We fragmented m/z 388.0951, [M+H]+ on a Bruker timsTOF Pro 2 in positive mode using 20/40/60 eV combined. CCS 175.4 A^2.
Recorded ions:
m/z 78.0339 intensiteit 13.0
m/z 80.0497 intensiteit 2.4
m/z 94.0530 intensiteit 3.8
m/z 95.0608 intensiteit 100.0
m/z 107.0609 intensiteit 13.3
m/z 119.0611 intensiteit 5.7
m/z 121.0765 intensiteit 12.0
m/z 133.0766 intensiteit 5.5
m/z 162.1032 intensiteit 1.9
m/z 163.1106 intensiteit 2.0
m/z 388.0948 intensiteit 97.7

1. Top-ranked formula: C16H16F3N3O3S
2. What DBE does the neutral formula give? 9
3. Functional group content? aniline nitrogen, sulfonamide, benzene ring, pyridine, piperazine, trifluoromethyl
4. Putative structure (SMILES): n1ccccc1N1CCN(S(=O)(=O)c2ccccc2OC(F)(F)F)CC1
5. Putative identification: 1-(pyridin-2-yl)-4-[2-(trifluoromethoxy)benzenesulfonyl]piperazine
